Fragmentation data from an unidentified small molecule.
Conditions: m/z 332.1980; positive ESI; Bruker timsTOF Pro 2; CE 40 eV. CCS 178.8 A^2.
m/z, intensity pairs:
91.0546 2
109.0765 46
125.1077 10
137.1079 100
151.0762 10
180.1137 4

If [M+H]+ is correct, the neutral compound is 332.1980 - 1.0073 = 331.1907 Da.
Entry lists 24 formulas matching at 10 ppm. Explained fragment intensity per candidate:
C15H26FN3O4 0.0 ppm, 100%
C11H25N9OS +1.3 ppm, 100%
C18H25N3O3 +3.4 ppm, 100%
Tie-break: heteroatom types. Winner C18H25N3O3 (+3.4 ppm, RDBE 8); runner-up C15H26FN3O4 needs more element kinds.
Main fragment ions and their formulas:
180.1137 C9H14N3O+, loss of C9H12O2
151.0762 C9H11O2+, loss of C9H15N3O
137.1079 C8H13N2+, loss of C10H13NO3
125.1077 C7H13N2+, loss of C11H13NO3
109.0765 C6H9N2+, loss of C12H17NO3
Substructures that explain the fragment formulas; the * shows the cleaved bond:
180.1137 *C(=O)NCc1c(C)nn(CC)c1C
151.0762 *Cc1c(OC)cccc1OC
137.1079 *Cc1c(C)nn(CC)c1C
125.1077 *c1c(C)nn(CC)c1C
Confirmed: CCn1nc(C)c(CNC(=O)Cc2c(OC)cccc2OC)c1C (C18H25N3O3).
